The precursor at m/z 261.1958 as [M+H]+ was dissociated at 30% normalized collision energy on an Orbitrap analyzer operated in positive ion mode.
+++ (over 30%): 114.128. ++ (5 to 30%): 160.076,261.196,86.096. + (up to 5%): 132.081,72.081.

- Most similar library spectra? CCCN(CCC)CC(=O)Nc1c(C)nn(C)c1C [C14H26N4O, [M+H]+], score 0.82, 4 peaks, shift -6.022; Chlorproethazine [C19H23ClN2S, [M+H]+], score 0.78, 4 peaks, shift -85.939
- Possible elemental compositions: C16H24N2O (-1.3 ppm), C9H21FN8 (+4.6 ppm)
- Formula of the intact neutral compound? C16H24N2O
- What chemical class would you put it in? Indolines
- Compound: ropinirole
- Write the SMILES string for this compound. CCCN(CCC)CCc1cccc2c1CC(=O)N2
